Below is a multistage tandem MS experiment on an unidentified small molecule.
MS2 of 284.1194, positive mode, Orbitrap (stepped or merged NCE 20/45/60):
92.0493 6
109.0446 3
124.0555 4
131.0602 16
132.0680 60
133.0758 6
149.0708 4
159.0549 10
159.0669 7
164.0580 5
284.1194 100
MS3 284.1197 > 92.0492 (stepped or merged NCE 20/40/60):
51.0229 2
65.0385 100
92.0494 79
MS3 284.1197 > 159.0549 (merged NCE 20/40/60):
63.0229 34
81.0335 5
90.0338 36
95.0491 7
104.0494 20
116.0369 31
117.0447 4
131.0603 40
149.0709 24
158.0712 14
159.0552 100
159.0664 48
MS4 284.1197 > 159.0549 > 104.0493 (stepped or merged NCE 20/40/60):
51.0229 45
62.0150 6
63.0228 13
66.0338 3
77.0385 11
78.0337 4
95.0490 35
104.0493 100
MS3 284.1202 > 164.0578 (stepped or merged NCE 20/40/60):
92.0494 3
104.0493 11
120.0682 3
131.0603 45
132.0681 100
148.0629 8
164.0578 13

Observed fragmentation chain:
C16H15FN3O+ -(C10H9FN2O)-> C6H6N+
C16H15FN3O+ -(C7H8FN)-> C9H7N2O+ -(C2HNO)-> C7H6N+
adduct	[M+H]+
formula	C16H14FN3O
smiles	Cc1ccc(F)cc1NC(=O)c1ccc2c(c1)ncn2C
